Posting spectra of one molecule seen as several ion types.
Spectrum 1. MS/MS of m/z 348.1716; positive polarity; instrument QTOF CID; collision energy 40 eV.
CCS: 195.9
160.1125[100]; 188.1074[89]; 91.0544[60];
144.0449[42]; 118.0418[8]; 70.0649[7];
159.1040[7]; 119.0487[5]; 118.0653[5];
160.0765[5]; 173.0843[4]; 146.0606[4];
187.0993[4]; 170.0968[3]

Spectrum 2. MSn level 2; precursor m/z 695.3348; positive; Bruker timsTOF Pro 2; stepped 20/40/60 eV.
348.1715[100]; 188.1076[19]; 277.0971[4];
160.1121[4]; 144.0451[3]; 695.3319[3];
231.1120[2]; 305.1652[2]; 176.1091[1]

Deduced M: 347.1643 from 348.1716 as [M+H]+; 347.1638 from 695.3348 as [2M+H]+.
1. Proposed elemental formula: C21H21N3O2
2. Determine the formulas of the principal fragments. from the [2M+H]+ precursor, 348.1715 C21H22N3O2+; 277.0971 C17H13N2O2+; 188.1076 C12H14NO+; 160.1121 C11H14N+
3. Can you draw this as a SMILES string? O=C(NCc1ccc(C(=O)N2CCCC2)cc1)c1c[nH]c2ccccc12
